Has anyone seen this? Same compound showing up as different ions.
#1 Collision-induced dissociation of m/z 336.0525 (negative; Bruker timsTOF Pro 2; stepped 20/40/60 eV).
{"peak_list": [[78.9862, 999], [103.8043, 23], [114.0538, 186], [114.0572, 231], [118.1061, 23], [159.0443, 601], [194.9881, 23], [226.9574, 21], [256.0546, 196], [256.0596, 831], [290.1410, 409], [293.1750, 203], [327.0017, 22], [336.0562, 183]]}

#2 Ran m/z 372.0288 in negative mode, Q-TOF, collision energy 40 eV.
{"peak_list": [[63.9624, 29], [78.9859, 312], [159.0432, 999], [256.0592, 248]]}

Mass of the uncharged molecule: 337.0598 from 336.0525 as [M-H]-, 337.0594 from 372.0288 as [M+Cl]-.
What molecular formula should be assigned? C13H14F3NO4S
Major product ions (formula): from the [M+Cl]- precursor, 256.0592 C12H9F3NO2-; 159.0432 C8H6F3-; 78.9859 CH3O2S-
Structure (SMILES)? O=C(Cc1ccc(C(F)(F)F)cc1)NC1CS(=O)(=O)CC1O
